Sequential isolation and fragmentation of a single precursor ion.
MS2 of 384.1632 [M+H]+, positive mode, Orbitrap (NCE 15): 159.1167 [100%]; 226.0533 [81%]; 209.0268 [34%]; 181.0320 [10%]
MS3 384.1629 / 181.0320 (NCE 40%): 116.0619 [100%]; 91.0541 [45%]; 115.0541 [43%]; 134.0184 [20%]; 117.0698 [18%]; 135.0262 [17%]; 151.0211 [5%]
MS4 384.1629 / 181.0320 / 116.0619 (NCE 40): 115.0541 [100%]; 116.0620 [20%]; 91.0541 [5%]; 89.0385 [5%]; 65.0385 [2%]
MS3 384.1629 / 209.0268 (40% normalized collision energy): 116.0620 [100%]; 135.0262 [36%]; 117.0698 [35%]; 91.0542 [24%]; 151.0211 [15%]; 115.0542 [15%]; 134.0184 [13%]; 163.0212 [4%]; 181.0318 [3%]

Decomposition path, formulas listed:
C22H26NO3S+, minus C13H17NO gives C9H9O2S+, minus HO2S gives C9H8+
C22H26NO3S+, minus C12H17N gives C10H9O3S+
Elemental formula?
C22H25NO3S
Elucidated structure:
Cc1cccc(C2(NC(=O)C3CCS(=O)(=O)c4ccccc43)CCCC2)c1
What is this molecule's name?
N-[1-(3-methylphenyl)cyclopentyl]-1,1-dioxo-3,4-dihydro-2H-1lambda6-benzothiopyran-4-carboxamide
